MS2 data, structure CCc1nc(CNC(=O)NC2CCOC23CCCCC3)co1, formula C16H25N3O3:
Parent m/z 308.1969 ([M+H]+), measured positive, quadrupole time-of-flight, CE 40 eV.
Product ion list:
large [> 30 %]: 82.0661,110.0606
medium [5–30 %]: 79.0552,93.0705,95.0861,121.1018,127.0874,156.1392
small [≤ 5 %]: 77.0393,91.0548,138.1283,139.1128
Collision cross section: 173.3
